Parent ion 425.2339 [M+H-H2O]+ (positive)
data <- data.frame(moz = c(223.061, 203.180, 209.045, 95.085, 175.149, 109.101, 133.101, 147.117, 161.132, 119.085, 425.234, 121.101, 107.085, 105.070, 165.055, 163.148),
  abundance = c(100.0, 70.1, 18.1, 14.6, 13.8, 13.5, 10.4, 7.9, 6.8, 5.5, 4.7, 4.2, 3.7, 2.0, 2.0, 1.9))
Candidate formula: C26H34O6. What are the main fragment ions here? 223.061 C11H11O5+; 209.045 C10H9O5+; 203.180 C15H23+. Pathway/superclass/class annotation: Shikimates and Phenylpropanoids / Coumarins. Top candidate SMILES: o1c(=O)ccc2cc(OC)c(OCC3C(C)=CCC4C(C)(C)C(O)CCC34C)c(OC)c12. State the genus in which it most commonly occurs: Achillea. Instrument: Orbitrap ID-X. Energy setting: NCE 15%.
